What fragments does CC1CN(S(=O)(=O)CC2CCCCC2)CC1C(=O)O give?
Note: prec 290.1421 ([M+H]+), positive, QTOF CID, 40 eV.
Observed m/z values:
# HIGH
84.0811 [C5H10N+]	97.1019 [C7H13+]	112.0764 [C6H10NO+]
# MID
69.0704 [C5H9+]	82.0658 [C5H8N+]	83.0496 [C5H7O+]	130.0330 [C5H8NOS+]	130.0877 [C6H12NO2+]	176.0388 [C6H10NO3S+]
# LOW
67.0545 [C5H7+]	68.0497 [C4H6N+]	81.0576 [C5H7N+]
